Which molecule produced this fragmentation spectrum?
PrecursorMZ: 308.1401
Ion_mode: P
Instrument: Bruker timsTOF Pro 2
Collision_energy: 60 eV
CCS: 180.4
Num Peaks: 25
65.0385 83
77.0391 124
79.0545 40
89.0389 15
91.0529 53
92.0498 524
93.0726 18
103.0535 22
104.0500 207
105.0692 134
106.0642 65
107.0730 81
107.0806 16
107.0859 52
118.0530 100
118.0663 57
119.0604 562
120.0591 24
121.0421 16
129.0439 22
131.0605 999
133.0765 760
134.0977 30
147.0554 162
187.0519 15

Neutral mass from [M+H]+: 308.1401 - 1.0073 = 307.1328 Da.
A 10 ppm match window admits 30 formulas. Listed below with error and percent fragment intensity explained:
C11H17N9S +0.2 ppm, 100%
C15H18FN3O3 -1.3 ppm, 100%
C18H17N3O2 +2.4 ppm, 99%
Both C18H17N3O2 and C11H17N9S annotate the same product ions, yet the formula is C18H17N3O2 (+2.4 ppm, RDBE 12).
How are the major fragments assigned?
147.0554 C8H7N2O+, loss of C10H11NO
133.0765 C8H9N2+, loss of C10H9NO2
131.0605 C8H7N2+, loss of C10H11NO2
119.0604 C7H7N2+, loss of C11H11NO2
105.0692 C8H9+, loss of C10H9N3O2
104.0500 C7H6N+, loss of C11H12N2O2
77.0391 C6H5+, loss of C12H13N3O2; phenyl
The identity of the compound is Cc1cc(C)cc(NC(=O)Cn2c(=O)cnc3ccccc32)c1, formula C18H17N3O2.
